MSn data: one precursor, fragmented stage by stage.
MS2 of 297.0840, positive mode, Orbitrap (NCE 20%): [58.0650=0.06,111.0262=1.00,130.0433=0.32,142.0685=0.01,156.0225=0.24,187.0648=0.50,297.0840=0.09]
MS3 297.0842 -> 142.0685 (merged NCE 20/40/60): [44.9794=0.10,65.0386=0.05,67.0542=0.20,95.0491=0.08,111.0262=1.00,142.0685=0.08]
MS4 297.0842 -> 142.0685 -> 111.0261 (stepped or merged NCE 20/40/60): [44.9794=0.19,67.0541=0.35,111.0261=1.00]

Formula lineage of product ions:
C12H17N4OS2+ -(C5H5N3OS)-> C7H12NS+ -(CH5N)-> C6H7S+
1. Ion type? [M+H]+
2. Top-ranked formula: C12H16N4OS2
3. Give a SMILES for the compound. c1ccsc1C(C)N(C)C(=O)Nc1nnc(CC)s1
